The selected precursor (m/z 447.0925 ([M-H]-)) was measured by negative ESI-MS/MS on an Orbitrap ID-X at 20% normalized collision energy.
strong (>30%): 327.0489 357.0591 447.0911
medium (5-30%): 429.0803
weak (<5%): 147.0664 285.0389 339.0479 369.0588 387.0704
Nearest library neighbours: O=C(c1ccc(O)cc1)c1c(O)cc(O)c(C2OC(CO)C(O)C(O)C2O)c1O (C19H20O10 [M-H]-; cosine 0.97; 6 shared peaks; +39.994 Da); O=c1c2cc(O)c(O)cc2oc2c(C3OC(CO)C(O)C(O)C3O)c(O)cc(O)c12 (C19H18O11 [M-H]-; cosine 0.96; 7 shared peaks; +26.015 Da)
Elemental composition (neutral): C21H20O11
Label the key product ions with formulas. 429.0803 C21H17O10-; 357.0591 C18H13O8-; 327.0489 C17H11O7-
Neutral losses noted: H2O (water) to 429.0803
Class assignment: Phenylpropanoids and polyketides > Flavonoids > Flavonoid glycosides
Structural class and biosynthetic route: Shikimates and Phenylpropanoids / Flavonoids
What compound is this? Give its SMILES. c1(O)ccc(-c2cc(=O)c3c(O)cc(O)c(C4OC(CO)C(O)C(O)C4O)c3o2)cc1O
Name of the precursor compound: Orientin
Documented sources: Passiflora incarnata, Vitex polygama, among others
